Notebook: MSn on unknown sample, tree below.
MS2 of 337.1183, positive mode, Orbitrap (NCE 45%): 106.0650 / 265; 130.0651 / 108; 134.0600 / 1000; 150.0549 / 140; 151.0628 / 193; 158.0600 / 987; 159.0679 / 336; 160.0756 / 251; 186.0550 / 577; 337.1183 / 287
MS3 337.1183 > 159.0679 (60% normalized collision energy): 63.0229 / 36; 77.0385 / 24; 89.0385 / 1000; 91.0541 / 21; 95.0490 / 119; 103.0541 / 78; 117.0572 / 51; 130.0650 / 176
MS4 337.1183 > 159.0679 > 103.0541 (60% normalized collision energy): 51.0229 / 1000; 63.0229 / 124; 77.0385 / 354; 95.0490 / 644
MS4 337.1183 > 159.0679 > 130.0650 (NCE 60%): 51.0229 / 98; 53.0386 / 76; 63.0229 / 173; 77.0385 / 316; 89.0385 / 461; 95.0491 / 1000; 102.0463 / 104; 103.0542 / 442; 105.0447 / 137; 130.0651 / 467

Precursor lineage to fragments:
C19H17N2O4+ -(C9H8NO3)-> C10H9NO+ -(C2H2NO)-> C8H7+
C19H17N2O4+ -(C9H8NO3)-> C10H9NO+ -(CHO)-> C9H8N+
{"adduct": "[M+H]+", "formula": "C19H16N2O4", "name": "CeMMEC13", "smiles": "Cn1c(=O)cc(C(=O)Nc2ccc3c(c2)OCCO3)c2ccccc21"}
